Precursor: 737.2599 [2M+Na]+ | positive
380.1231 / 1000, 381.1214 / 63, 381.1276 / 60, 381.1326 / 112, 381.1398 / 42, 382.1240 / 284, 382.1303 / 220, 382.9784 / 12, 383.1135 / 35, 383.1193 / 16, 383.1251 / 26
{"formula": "C18H20ClN5O", "precursor_ion": "C36H40Cl2N10NaO2+", "instrument": "Bruker timsTOF Pro 2", "collision_energy": "60 eV", "ccs": "277.1"}
